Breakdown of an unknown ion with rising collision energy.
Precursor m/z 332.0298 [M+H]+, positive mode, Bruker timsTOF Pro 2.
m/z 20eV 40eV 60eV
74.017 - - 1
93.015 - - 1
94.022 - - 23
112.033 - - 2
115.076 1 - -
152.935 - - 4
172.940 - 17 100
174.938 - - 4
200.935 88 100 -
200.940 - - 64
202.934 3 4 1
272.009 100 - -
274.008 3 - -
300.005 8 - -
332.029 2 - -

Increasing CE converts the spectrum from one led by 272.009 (C11H12BrFNO+) to one led by 172.940 (C6H3BrF+).
1. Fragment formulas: 272.009 C11H12BrFNO+; 200.935 C7H3BrFO+; 172.940 C6H3BrF+; 94.022 C6H3F+
2. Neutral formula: C13H15BrFNO3
3. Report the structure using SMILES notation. CCC(C)(NC(=O)c1cc(F)ccc1Br)C(=O)OC
